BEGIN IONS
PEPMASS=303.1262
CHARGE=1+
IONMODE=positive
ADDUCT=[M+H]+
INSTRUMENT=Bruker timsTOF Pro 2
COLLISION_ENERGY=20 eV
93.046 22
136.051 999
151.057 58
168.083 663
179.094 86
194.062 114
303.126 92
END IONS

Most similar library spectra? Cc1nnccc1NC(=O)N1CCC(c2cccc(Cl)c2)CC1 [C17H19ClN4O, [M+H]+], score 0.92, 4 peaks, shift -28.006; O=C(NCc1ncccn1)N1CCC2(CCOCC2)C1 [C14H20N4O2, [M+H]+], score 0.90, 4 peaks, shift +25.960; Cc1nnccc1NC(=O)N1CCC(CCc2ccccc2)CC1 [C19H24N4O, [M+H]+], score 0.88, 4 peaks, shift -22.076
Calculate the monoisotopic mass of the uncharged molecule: 302.1179
Q: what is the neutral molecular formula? C15H15FN4O2
Formula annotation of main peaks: 194.062 C10H9FNO2+; 168.083 C9H11FNO+; 151.057 C9H8FO+
The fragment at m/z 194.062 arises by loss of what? C5H7N3
Name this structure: 8-fluoro-N-[(pyrimidin-2-yl)methyl]-2,3,4,5-tetrahydro-1,4-benzoxazepine-4-carboxamide
Resolved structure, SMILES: C1c2ccc(F)cc2OCCN1C(=O)NCc1ncccn1
